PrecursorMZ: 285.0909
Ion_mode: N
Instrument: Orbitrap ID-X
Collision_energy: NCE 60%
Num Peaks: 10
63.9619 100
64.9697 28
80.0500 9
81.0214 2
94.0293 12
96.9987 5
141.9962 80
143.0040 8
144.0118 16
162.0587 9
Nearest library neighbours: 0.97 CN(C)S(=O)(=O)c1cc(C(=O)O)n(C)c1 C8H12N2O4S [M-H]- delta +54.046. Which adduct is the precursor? [M-H]-. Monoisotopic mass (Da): 286.0987. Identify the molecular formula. C12H18N2O4S. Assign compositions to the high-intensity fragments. 162.0587 C6H12NO2S-; 144.0118 C5H6NO2S-; 143.0040 C5H5NO2S-; 141.9962 C5H4NO2S-; 94.0293 C5H4NO-; 80.0500 C5H6N-; 64.9697 HO2S-; 63.9619 O2S-. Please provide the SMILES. CC1CCCN(S(=O)(=O)c2cc(C(=O)O)n(C)c2)C1. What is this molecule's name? 1-METHYL-4-[(3-METHYLPIPERIDIN-1-YL)SULFONYL]-1H-PYRROLE-2-CARBOXYLIC ACID.
